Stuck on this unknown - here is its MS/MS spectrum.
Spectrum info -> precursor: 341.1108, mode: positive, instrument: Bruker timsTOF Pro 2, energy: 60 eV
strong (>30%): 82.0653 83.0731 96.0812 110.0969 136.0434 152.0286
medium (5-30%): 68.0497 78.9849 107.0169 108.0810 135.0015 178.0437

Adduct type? [M+H]+
Formula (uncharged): C14H20N4O2S2
Translate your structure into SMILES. CS(=O)(=O)CCN1CCC(Nc2ncnc3ccsc23)CC1
